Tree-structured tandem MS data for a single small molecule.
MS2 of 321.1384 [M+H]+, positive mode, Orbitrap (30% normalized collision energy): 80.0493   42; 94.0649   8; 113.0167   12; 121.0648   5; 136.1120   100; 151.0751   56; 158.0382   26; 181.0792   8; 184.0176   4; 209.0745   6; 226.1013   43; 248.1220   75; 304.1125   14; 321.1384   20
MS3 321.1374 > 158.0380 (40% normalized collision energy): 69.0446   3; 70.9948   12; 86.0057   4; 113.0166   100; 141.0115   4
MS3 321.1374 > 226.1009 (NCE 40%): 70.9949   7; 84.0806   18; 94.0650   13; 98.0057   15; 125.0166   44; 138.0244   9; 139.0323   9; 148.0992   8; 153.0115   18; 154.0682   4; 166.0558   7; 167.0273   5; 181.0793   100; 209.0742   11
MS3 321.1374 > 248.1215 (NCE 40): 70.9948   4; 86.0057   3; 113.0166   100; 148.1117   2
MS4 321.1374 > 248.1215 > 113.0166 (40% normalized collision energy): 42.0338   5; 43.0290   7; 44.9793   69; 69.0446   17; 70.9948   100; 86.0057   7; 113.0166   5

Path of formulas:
C15H21N4O2S+ -(C10H13NO)-> C5H8N3OS+
C15H21N4O2S+ -(C5H5NO)-> C10H16N3OS+
C15H21N4O2S+ -(C2H3NO2)-> C13H18N3S+ -(C9H13N)-> C4H5N2S+
Q: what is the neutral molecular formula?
C15H20N4O2S
Which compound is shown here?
N-[4-(2-amino-2-oxoethyl)-1,3-thiazol-2-yl]-4-methyl-2-(1H-pyrrol-1-yl)pentanamide
Translate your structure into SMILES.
c1ccn(C(CC(C)C)C(=O)Nc2nc(CC(N)=O)cs2)c1
